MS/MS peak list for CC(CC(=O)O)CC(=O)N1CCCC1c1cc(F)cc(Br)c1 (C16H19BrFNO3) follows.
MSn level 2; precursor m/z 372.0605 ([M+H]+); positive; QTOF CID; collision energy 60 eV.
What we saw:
Ion m/z | 69.0347 | 100.0762 | 115.0548 | 127.0548 | 128.0626 | 133.0454 | 145.0455 | 146.0533 | 147.0612 | 148.0687 | 186.9561
rel. int. | 4 | 5 | 6 | 18 | 17 | 36 | 3 | 19 | 100 | 87 | 9
ion | C4H5O+ | C5H10NO+ | C9H7+ | C10H7+ | C10H8+ | C9H6F+ | C10H6F+ | C10H7F+ | C10H8F+ | C10H9F+ | C7H5BrF+
Collision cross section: 176.1
